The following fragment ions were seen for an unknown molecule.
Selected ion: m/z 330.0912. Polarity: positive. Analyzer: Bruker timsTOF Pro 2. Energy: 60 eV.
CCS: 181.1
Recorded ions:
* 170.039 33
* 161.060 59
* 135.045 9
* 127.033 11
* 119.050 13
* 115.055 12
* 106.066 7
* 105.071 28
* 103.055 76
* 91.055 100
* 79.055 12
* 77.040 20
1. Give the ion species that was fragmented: [M+H]+
2. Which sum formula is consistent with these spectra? C16H15N3O3S
3. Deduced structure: Cc1ccc2oc(C(=O)Nc3nnc(C(C)C)s3)cc(=O)c2c1
4. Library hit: 6-methyl-4-oxo-N-[5-(propan-2-yl)-1,3,4-thiadiazol-2-yl]-4H-chromene-2-carboxamide
